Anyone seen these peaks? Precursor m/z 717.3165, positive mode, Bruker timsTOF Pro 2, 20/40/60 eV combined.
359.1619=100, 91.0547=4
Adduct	[2M+H]+
Formula	C20H18N6O
Fragments	359.1619 C20H19N6O+, 91.0547 C7H7+
Smiles	Cn1cnnc1-c1cccc(NC(=O)c2cnn(Cc3ccccc3)c2)c1
